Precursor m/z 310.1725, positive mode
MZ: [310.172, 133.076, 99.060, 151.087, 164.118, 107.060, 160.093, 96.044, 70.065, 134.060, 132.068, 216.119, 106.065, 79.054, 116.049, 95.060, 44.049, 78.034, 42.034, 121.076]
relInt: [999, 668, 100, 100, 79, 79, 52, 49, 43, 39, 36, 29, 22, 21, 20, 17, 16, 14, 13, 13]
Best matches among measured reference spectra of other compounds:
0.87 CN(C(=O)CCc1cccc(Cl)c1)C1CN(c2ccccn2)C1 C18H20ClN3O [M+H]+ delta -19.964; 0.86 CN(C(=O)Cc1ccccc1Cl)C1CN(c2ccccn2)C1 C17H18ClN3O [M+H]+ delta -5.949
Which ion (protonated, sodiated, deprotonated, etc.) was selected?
[M+H]+
Elemental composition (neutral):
C16H21F2N3O
Molecular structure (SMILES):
CN(C(=O)C1CCC(F)(F)CC1)C1CN(c2ccccn2)C1
MS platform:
Orbitrap ID-X
Collision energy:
NCE 20/45/60 merged
